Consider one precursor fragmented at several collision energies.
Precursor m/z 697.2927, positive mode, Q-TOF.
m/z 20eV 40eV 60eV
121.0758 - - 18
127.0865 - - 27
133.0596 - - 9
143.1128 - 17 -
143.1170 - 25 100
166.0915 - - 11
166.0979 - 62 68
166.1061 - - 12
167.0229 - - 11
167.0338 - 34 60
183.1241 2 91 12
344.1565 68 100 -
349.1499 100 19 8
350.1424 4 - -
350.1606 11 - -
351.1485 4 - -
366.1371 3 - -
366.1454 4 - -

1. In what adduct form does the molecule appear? [2M+H]+
2. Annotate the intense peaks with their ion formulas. 183.1241 C8H15N4O+, 166.0979 C8H12N3O+, 143.1170 C7H15N2O+, 127.0865 C6H11N2O+, 121.0758 C7H9N2+
3. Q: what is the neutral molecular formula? C17H21FN4OS
4. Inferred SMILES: C1CSc2c(F)cccc2C1NC(=O)NCCCc1cn[nH]c1C
